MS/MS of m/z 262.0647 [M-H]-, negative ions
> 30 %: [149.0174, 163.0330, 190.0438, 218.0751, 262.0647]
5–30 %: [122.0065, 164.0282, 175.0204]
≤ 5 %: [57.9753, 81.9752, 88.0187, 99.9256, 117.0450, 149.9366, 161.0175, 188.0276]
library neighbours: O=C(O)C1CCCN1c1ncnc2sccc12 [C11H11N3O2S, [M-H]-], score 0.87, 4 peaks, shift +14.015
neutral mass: 263.0728
formula: C12H13N3O2S
neutral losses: CO2 (carbon dioxide) to 218.0751
smiles: Cc1cc2c(N3CCCC3C(=O)O)ncnc2s1
instrument: Orbitrap ID-X
collision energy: NCE 20/30/60 merged
